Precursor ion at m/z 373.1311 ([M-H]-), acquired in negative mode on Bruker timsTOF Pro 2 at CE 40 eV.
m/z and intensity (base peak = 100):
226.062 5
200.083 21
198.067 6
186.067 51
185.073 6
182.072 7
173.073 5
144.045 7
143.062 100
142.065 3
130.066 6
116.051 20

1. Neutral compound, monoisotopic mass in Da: 374.1379
2. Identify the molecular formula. C21H18N4O3
3. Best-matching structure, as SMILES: O=C(NC(Cc1c[nH]c2ccccc12)C(=O)O)c1ccc(-n2cccn2)cc1
4. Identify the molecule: (2S)-3-(1H-indol-3-yl)-2-{[4-(1H-pyrazol-1-yl)phenyl]formamido}propanoic acid
